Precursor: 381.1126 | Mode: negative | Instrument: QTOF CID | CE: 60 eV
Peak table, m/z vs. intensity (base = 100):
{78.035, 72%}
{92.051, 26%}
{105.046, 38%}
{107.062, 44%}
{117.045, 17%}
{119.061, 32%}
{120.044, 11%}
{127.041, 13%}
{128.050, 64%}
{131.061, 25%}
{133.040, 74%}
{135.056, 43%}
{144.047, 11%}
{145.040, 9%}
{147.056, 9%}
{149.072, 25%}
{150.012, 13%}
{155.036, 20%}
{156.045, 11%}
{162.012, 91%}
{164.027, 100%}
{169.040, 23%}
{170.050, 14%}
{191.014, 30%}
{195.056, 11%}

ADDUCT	[M-H]-
FORMULA	C20H19ClN4O2
GROUPS	amide; benzene ring; pyridine; indole; piperazine; aryl chloride
SMILES	O=C(Cc1c[nH]c2cccc(Cl)c12)N1CCN(C(=O)c2ccccn2)CC1
